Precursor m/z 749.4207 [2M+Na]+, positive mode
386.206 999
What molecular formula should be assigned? C19H29N3O4
How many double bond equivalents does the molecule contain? 7
Which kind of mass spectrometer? Bruker timsTOF Pro 2
Energy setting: 60 eV
Collision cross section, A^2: 265.3
